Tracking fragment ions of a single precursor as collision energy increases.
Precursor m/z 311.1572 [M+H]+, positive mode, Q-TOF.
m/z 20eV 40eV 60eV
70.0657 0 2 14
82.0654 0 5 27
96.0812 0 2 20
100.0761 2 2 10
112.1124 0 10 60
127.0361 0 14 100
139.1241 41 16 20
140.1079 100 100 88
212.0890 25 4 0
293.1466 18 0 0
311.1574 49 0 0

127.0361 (C7H5F2+) becomes the base peak at high energy, while 140.1079 (C8H14NO+) holds that role at low energy.
Best-fit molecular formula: C16H20F2N2O2
Structural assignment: c1ccc(F)c(F)c1CC(=O)NCC(C)N1CCCCC1=O
What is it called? 2-(2,3-difluorophenyl)-N-[2-(2-oxopiperidin-1-yl)propyl]acetamide
